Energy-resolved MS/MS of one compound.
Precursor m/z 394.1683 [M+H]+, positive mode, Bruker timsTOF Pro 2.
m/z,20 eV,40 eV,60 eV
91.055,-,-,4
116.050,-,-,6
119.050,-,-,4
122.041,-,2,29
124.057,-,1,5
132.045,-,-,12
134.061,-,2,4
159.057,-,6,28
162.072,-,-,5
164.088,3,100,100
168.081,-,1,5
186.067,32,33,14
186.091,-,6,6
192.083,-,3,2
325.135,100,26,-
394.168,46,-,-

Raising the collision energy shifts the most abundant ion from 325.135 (C19H18FN2O2+) to 164.088 (C10H11FN+).
Q: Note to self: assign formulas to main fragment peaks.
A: 325.135 C19H18FN2O2+; 164.088 C10H11FN+; 122.041 C7H5FN+
Q: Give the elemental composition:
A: C21H20FN5O2
Q: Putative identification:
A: N-[1-(2-fluorophenyl)-2-oxopiperidin-3-yl]-2-[(1H-1,2,4-triazol-1-yl)methyl]benzamide
Q: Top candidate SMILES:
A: O=C(NC1CCCN(c2ccccc2F)C1=O)c1ccccc1Cn1cncn1
